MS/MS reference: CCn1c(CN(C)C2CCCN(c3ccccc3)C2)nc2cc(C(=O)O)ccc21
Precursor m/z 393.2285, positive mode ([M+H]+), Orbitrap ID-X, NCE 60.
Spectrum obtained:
**abundant [over 30%]** 160.1120 [C11H14N+]
**less abundant [5 to 30%]** 132.0806 [C9H10N+]; 158.0963 [C11H12N+]; 104.0492 [C7H6N+]
**low abundance [up to 5%]** 118.0649 [C8H8N+]; 146.0963 [C10H12N+]; 130.0650 [C9H8N+]; 106.0649 [C7H8N+]
